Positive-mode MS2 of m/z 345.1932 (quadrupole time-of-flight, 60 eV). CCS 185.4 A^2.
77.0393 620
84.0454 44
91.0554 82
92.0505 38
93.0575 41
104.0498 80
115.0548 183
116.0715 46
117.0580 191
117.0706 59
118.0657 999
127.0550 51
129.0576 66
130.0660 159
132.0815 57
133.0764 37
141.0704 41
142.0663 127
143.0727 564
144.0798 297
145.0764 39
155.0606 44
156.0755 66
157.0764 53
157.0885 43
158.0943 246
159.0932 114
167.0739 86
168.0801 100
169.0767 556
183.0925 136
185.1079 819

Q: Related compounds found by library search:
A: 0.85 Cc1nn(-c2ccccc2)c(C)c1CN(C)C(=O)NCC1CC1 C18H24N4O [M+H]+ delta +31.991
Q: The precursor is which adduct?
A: [M+H]+
Q: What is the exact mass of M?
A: 344.1848
Q: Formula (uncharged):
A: C18H24N4O3
Q: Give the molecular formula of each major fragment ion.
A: 185.1079 C12H13N2+, 169.0767 C11H9N2+, 77.0393 C6H5+
Q: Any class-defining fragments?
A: 77.0393 = phenyl
Q: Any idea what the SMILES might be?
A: O=C(NC(C)c1cnn(-c2ccccc2)c1C)C(C)(C)NC(=O)OC
Q: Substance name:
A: methyl N-(1-methyl-1-{[1-(5-methyl-1-phenyl-1H-pyrazol-4-yl)ethyl]carbamoyl}ethyl)carbamate
